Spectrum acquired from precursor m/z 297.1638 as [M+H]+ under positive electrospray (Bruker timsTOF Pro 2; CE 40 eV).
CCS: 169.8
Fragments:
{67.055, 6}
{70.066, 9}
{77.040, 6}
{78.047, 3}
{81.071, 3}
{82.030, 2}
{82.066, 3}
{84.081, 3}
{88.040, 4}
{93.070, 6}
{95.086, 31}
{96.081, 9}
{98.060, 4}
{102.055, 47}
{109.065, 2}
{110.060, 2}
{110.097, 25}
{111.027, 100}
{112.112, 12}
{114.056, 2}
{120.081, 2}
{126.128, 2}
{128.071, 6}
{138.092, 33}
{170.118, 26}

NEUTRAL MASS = 296.1558
PRECURSOR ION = C15H25N2O2S+
FRAGMENTS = 138.092 C8H12NO+; 111.027 C6H7S+; 95.086 C7H11+
FORMULA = C15H24N2O2S
RDBE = 5
GROUPS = methoxy; urea; thiophene
SMILES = COCC1CCCN(C(=O)NCc2ccc(C)s2)CC1
